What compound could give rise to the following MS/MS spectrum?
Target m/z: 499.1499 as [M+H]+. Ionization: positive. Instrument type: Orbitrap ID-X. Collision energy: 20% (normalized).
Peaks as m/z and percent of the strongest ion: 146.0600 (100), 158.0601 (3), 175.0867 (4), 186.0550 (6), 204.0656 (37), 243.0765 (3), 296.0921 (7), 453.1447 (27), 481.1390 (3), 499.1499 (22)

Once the [M+H]+ adduct is accounted for, M = 499.1499 - 1.0073 = 498.1426 Da.
Formula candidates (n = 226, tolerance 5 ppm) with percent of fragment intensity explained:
C28H22N2O7 -0.2 ppm, 100%
C26H24F2N2O4S +0.3 ppm, 100%
C19H24FN6O7P -0.4 ppm, 100%
C18H20F2N8O7 +0.6 ppm, 100%
C20H24ClFN6O6 -0.7 ppm, 100%
Tie-break: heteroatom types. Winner C28H22N2O7 (-0.2 ppm, RDBE 19); runner-up C18H20F2N8O7 needs more element kinds.
So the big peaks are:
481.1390 C28H21N2O6+, loss of water (H2O)
453.1447 C27H21N2O5+, loss of formic acid (or H2O + CO) (CH2O2)
296.0921 C17H14NO4+, loss of C11H9NO3
204.0656 C11H10NO3+, loss of C17H13NO4
186.0550 C11H8NO2+, loss of C17H15NO5
175.0867 C10H11N2O+, loss of C18H12O6
146.0600 C9H8NO+, loss of C19H15NO6
Which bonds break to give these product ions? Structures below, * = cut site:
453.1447 *C(Cc1c[nH]c2ccc(O)cc12)NC(=O)COc1ccc2c(-c3ccccc3)cc(=O)oc2c1
296.0921 *NC(=O)COc1ccc2c(-c3ccccc3)cc(=O)oc2c1
204.0656 *C(Cc1c[nH]c2ccc(O)cc12)C(=O)O
175.0867 *NC(*)Cc1c[nH]c2ccc(O)cc12
Solution: EiM07-29406 (C28H22N2O7), SMILES O=C(COc1ccc2c(-c3ccccc3)cc(=O)oc2c1)NC(Cc1c[nH]c2ccc(O)cc12)C(=O)O.
